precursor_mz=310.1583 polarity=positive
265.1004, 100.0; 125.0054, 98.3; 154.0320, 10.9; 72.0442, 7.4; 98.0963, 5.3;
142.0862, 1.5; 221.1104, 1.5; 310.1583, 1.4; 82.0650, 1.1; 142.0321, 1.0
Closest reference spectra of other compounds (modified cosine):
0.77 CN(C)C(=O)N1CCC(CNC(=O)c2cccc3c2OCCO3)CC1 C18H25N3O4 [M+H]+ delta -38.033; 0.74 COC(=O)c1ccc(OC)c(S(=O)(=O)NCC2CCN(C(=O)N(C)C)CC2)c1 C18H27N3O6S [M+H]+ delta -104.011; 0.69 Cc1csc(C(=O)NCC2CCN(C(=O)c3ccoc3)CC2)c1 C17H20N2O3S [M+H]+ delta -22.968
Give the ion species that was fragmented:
[M+H]+
If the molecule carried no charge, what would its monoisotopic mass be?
309.1511
Neutral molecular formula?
C15H23N3O2S
Structure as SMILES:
Cc1csc(C(=O)NCC2CCN(C(=O)N(C)C)CC2)c1
MS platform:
Orbitrap ID-X
Which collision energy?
30% (normalized)
